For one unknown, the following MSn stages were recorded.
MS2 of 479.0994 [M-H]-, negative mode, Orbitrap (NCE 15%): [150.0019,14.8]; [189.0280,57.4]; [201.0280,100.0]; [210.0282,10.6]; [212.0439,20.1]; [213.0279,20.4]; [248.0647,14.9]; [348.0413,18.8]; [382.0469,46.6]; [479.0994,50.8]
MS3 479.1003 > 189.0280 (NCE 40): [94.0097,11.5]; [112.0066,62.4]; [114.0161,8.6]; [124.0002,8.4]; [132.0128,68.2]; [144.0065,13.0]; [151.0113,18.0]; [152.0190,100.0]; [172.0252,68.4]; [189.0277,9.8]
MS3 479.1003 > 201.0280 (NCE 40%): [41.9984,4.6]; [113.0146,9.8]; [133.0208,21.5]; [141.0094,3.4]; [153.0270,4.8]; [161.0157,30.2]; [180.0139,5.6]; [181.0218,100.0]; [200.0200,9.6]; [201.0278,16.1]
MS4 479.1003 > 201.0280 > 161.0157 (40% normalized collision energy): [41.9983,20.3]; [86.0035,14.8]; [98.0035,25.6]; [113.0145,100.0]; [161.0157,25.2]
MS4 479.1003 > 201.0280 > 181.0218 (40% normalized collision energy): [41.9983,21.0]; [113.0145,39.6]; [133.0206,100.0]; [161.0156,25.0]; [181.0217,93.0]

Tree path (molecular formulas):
C21H18F3N4O4S- -(C14H14N2O3S)-> C7H4F3N2O-
C21H18F3N4O4S- -(C13H14N2O3S)-> C8H4F3N2O- -(F2H2)-> C8H2FN2O-
C21H18F3N4O4S- -(C13H14N2O3S)-> C8H4F3N2O- -(FH)-> C8H3F2N2O-
FORMULA: C21H19F3N4O4S
SMILES: Cc1cc(CSc2ccccc2C(=O)NCCNc2ccc(C(F)(F)F)cc2[N+](=O)[O-])on1
